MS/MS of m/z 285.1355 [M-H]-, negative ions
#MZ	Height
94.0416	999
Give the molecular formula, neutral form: C15H18N4O2
Fragment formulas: 94.0416 C4H4N3-
Which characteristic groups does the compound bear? alcohol, urea, benzene ring
Translate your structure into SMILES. n1ccc(NC(=O)NC(CCCO)c2ccccc2)cn1
Instrument: Bruker timsTOF Pro 2
Which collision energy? 20/40/60 eV combined
Collision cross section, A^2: 172.6
